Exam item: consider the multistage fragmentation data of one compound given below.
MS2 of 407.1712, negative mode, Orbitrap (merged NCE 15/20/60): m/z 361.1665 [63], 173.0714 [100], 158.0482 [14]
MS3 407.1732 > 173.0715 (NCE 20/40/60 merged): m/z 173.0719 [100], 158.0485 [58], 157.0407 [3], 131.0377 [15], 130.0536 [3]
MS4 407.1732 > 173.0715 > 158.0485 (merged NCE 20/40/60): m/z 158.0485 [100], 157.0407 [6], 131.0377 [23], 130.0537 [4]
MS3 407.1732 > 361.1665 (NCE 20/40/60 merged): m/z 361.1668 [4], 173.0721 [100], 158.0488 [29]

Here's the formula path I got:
C22H23N4O4- -(C12H14N2O3)-> C10H9N2O- -(CH3)-> C9H6N2O-
C22H23N4O4- -(CH2O2)-> C21H21N4O2-
ADDUCT	[M+HCOO]-
FORMULA	C21H22N4O2
SMILES	Cn1c(=O)ccc2ccc(NC(=O)NCCN3CCc4ccccc43)cc21
